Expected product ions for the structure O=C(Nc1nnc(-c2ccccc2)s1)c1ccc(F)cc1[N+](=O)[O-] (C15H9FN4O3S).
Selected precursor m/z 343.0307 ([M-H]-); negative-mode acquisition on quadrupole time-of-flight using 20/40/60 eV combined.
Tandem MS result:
343.0307 100 C15H8FN4O3S-
110.0173 48
208.0161 39
140.0157 9 C6H3FNO2-
114.0224 5
134.0283 3
166.0002 2
82.0222 2
CCS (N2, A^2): 176.9
